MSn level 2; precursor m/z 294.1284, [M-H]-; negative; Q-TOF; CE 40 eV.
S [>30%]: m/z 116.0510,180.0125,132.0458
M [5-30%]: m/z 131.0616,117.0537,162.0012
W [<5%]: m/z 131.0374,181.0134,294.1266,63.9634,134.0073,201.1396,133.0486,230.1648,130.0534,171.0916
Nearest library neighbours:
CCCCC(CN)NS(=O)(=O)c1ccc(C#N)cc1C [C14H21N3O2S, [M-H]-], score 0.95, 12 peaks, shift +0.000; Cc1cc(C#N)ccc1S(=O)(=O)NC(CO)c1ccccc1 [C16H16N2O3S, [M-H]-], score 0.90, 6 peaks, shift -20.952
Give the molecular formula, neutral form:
C14H21N3O2S
Q: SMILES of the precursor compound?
CCC(CC)(CN)NS(=O)(=O)c1ccc(C#N)cc1C
